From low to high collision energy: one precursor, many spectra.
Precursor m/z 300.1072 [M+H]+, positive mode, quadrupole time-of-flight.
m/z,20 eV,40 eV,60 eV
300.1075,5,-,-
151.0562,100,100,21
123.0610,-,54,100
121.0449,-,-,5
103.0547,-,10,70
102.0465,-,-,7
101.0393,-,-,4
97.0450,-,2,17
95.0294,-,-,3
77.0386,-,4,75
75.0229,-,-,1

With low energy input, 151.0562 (C9H8FO+) is the prominent product ion; with high energy input, 123.0610 (C8H8F+) is.
1. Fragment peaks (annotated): 151.0562 C9H8FO+; 123.0610 C8H8F+; 103.0547 C8H7+; 77.0386 C6H5+
2. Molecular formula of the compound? C14H18FNO3S
3. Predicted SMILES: Cc1cc(C(=O)NCC2(S(C)(=O)=O)CC2)cc(C)c1F
